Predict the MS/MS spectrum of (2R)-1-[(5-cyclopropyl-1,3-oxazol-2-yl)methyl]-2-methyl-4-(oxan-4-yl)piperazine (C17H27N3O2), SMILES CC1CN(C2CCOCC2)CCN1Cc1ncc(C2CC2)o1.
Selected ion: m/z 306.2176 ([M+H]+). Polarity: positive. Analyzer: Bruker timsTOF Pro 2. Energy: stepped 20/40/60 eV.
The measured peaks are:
96.0815:74[C6H10N+] 97.0773:65[C5H9N2+] 112.1001:74[C6H12N2+] 122.0607:190[C7H8NO+] 140.1077:67[C8H14NO+] 182.1421:224[C10H18N2O+] 197.1656:685[C11H21N2O+] 306.2186:999[C17H28N3O2+]
Ion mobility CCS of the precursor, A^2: 175.4
